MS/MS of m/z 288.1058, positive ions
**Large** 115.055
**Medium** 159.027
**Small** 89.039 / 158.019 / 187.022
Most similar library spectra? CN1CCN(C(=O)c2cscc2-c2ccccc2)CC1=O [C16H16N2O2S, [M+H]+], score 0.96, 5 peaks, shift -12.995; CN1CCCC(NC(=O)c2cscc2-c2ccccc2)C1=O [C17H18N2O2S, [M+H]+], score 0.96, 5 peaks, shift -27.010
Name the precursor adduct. [M+H]+
Formula: C16H17NO2S
Suggested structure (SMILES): O=C(NC1CCCOC1)c1cscc1-c1ccccc1
Which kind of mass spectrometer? Bruker timsTOF Pro 2
CE: 60 eV
Collision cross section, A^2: 161.7
